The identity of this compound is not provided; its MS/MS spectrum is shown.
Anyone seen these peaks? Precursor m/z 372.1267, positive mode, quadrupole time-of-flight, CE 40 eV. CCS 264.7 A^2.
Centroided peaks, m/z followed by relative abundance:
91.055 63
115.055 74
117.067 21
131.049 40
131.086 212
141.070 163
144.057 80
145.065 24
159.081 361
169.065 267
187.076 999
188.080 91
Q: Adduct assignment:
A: [M+H]+
Q: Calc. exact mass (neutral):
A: 371.1191
Q: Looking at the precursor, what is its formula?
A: C20H22NO4S+
Q: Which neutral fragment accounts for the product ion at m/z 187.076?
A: C8H11NO2S
Q: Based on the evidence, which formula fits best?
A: C20H21NO4S
Q: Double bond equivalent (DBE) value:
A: 11
Q: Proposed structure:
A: C1(C(=O)Nc2cc(C)ccc2S(C)(=O)=O)CC12CCOc1ccccc12
Q: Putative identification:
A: (3'R,4S)-N-(2-methanesulfonyl-5-methylphenyl)-2,3-dihydrospiro[1-benzopyran-4,1'-cyclopropane]-3'-carboxamide
